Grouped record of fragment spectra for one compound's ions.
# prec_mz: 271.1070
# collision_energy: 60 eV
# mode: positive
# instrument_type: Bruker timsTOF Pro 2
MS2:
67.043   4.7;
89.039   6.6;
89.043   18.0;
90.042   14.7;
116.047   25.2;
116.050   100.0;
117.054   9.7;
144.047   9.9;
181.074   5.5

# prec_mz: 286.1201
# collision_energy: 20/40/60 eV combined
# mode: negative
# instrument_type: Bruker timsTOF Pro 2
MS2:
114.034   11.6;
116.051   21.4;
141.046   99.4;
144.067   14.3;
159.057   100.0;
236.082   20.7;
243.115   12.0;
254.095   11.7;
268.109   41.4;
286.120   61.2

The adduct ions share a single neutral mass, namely 287.1263 from 271.1070 as [M+H-NH3]+, 287.1274 from 286.1201 as [M-H]-.
Q: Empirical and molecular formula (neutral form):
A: C15H17N3O3
Q: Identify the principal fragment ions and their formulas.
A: from the [M-H]- precursor, 268.109 C15H14N3O2-; 236.082 C14H10N3O-; 159.057 C9H7N2O-; 141.046 C9H5N2-; 116.051 C8H6N-
Q: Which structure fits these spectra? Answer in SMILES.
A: COC1CC(C(N)=O)N(C(=O)c2cccc3cc[nH]c23)C1
